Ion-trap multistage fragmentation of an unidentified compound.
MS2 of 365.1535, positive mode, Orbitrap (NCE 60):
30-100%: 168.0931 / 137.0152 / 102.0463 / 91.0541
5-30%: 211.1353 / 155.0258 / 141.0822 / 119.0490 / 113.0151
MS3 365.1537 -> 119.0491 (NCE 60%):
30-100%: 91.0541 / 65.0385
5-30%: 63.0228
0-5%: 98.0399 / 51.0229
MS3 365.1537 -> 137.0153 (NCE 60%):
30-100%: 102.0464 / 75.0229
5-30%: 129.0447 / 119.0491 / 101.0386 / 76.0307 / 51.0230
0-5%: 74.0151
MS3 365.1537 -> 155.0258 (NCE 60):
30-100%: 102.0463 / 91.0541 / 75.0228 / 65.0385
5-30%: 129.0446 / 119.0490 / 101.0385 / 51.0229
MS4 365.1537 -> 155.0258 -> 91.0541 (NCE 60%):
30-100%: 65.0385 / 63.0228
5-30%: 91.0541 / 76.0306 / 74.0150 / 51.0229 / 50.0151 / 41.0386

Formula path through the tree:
C18H23ClFN4O+ -(C10H16ClFN4)-> C8H7O+
C18H23ClFN4O+ -(C10H17FN4O)-> C8H6Cl+
C18H23ClFN4O+ -(C10H15FN4)-> C8H8ClO+ -(CHClO)-> C7H7+
adduct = [M+H]+
formula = C18H22ClFN4O
smiles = CCc1ncnc(N2CCN(C(CO)c3ccc(Cl)cc3)CC2)c1F
